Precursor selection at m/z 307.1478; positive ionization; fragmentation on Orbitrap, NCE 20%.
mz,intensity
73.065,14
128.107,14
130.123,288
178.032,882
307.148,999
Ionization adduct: [M+H]+
Possible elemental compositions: C16H22N2O2S (+1.1 ppm), C14H24FO4P (+2.9 ppm), C11H23ClN6S (+3.9 ppm), C13H20F6O (-4.3 ppm); 16 CHNOPSFCl formulas within 5 ppm
What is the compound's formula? C16H22N2O2S
Identify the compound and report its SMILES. Cc1oc(-c2cccs2)nc1CN1CCCC(CCO)C1
